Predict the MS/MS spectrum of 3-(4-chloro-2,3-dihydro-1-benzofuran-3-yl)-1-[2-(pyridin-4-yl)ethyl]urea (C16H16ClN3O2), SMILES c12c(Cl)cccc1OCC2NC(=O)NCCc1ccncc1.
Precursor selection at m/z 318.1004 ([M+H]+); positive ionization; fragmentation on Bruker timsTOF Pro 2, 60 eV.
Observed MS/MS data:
MAJOR: 106.066 [C7H8N+]
MODERATE: 77.040 [C6H5+]	78.035 [C5H4N+]
MINOR: 79.055 [C6H7+]	94.066 [C6H8N+]	125.015 [C7H6Cl+]
CCS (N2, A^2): 239.7
